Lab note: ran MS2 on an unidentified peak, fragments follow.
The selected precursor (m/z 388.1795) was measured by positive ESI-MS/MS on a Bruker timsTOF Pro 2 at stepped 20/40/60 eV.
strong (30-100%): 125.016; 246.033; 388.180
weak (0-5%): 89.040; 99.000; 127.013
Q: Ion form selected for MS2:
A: [M+H]+
Q: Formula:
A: C21H26ClN3O2
Q: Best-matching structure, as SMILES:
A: CC(C)N1CCC(N(C)C(=O)c2ccc(=O)n(Cc3ccccc3Cl)c2)C1
